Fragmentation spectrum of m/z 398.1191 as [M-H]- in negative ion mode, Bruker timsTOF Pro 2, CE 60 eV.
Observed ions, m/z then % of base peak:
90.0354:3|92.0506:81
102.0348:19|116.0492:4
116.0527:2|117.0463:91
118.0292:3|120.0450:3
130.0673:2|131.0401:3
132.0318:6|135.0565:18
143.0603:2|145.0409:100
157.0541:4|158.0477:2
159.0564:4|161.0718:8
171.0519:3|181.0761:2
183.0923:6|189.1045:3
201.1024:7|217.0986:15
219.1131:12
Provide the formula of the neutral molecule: C20H21N3O4S. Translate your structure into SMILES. N#Cc1ccccc1CS(=O)(=O)Nc1ccccc1C(=O)NCC1CCCO1.
